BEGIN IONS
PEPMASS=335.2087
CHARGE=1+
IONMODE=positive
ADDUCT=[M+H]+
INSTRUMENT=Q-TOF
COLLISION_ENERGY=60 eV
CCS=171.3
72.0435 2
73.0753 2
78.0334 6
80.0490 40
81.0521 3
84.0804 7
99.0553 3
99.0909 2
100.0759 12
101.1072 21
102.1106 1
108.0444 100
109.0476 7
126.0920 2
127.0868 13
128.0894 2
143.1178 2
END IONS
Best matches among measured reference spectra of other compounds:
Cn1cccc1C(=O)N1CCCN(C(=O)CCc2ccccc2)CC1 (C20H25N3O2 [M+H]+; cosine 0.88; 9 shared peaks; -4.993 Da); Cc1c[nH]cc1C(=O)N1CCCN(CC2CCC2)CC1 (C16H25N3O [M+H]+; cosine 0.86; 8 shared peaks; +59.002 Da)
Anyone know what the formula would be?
C17H26N4O3
Ion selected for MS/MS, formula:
C17H27N4O3+
Assign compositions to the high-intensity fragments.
127.0868 C6H11N2O+, 108.0444 C6H6NO+, 101.1072 C5H13N2+, 100.0759 C5H10NO+, 84.0804 C5H10N+, 80.0490 C5H6N+, 78.0334 C5H4N+
Functional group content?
amide, urea, pyridine
Write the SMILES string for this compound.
C1CN(C(=O)NCc2cccnc2OC(C)C)CCCN1C(C)=O
